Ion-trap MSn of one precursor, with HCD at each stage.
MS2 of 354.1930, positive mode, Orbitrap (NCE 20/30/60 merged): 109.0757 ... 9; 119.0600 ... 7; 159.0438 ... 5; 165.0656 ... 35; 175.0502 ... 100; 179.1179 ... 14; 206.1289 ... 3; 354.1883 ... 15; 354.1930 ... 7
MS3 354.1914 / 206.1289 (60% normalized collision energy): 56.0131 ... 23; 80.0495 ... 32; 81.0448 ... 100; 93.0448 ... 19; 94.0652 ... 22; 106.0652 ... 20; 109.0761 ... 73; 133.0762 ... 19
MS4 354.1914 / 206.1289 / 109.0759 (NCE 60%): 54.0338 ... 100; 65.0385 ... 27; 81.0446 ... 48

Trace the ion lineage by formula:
C19H24N5O2+, minus C8H8N2O gives C11H16N3O+, minus C5H7NO gives C6H9N2+
Ion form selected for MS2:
[M+H]+
Formula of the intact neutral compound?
C19H23N5O2
Translate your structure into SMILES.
CCn1cc(C2CCN(C(=O)c3ccc4[nH]c(=O)n(C)c4c3)CC2)cn1
